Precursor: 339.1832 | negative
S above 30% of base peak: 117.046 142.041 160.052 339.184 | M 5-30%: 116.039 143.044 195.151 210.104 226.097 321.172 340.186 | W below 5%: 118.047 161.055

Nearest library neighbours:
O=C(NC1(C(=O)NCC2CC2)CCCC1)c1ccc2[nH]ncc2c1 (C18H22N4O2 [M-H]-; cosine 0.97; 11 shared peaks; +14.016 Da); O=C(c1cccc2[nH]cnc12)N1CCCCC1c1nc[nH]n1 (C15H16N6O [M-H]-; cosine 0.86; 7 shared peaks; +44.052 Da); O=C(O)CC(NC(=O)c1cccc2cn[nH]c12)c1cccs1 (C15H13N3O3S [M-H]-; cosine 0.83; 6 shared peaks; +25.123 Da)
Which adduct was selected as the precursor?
[M-H]-
Elemental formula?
C19H24N4O2
Which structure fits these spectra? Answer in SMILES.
CC(NC(=O)C1(NC(=O)c2ccc3[nH]ncc3c2)CCCC1)C1CC1
Instrument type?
Bruker timsTOF Pro 2
Energy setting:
40 eV
CCS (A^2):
193.1
